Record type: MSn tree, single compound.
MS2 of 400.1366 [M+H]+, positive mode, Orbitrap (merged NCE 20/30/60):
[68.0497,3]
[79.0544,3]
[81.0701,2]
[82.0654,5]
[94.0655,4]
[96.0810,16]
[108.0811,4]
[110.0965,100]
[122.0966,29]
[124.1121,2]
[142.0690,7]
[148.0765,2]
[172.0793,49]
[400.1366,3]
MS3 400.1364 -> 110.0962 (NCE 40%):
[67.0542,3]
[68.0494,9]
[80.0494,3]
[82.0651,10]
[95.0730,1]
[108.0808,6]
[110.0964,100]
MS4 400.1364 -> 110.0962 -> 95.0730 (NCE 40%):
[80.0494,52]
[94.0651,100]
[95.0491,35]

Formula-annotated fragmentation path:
C17H26N3O4S2+ -(C10H14N2O4S2)-> C7H12N+ -(CH3)-> C6H9N+
Question: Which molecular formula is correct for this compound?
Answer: C17H25N3O4S2
Question: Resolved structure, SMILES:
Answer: CCNS(=O)(=O)c1ccc(C(=O)N=S2(=O)CCCC3(CCCN3)C2)cc1
